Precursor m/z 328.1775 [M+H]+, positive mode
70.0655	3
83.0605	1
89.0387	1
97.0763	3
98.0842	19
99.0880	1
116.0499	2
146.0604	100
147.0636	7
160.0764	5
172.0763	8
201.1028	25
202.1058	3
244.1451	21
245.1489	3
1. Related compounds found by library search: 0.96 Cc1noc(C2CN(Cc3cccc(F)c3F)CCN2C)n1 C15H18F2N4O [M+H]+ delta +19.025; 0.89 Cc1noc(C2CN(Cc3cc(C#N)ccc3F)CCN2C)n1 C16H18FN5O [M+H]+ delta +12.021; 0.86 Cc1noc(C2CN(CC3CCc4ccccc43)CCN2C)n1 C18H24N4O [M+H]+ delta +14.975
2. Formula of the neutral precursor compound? C17H21N5O2
3. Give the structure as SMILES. COc1cc(CN2CCN(C)C(c3nc(C)no3)C2)ccc1C#N
4. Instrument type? Bruker timsTOF Pro 2
5. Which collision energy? 40 eV
6. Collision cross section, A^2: 180.9
